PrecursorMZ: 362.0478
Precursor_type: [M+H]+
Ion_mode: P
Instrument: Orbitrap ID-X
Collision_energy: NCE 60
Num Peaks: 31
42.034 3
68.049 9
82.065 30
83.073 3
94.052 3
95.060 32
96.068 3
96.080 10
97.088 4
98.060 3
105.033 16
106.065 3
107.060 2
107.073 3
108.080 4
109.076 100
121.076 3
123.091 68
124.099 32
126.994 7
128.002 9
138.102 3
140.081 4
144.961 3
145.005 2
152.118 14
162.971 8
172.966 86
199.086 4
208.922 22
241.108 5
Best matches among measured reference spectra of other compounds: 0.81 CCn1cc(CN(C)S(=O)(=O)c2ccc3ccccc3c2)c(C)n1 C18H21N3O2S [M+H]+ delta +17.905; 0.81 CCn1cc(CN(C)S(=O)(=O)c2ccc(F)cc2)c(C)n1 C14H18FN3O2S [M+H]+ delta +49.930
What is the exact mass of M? 361.0419
Possible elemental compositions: C11H13FN5O4PS (-1.3 ppm), C13H8FN7O3S (+3.3 ppm), C14H17Cl2N3O2S (-3.7 ppm); 70 CHNOPSFCl formulas within 5 ppm
Give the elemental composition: C14H17Cl2N3O2S
Key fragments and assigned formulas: 208.922 C6H3Cl2O2S+, 152.118 C8H14N3+, 124.099 C7H12N2+, 123.091 C7H11N2+, 109.076 C6H9N2+, 108.080 C7H10N+, 96.068 C5H8N2+, 95.060 C5H7N2+
Best-matching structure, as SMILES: CCn1ncc(CN(C)S(=O)(=O)c2cc(Cl)ccc2Cl)c1C
